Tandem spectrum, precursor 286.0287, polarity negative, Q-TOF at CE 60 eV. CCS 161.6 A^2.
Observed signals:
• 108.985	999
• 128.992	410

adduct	[M-H]-
neutral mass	287.0361
formula	C12H11ClFNO4
smiles	O=C(O)C1COCCN1C(=O)c1ccc(Cl)cc1F
